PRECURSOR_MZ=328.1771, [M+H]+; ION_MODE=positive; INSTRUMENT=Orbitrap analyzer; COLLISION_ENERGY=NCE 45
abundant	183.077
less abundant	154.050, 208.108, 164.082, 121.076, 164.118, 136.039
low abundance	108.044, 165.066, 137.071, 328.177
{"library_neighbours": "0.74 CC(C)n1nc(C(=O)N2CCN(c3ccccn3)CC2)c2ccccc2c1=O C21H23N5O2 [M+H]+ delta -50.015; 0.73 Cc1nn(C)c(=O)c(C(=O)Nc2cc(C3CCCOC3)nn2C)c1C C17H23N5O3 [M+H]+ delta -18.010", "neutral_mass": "327.1695", "candidate_formulas": "C17H21N5O2 (+0.9 ppm), C13H26FNO7 (+1.5 ppm), C14H25ClF3N3 (+2.8 ppm); 14 CHNOPSFCl formulas within 5 ppm", "formula": "C17H21N5O2", "groups": "amide; pyridine; piperazine", "smiles": "Cc1nn(C)c(=O)c(C(=O)N2CCN(c3ccccn3)CC2)c1C"}
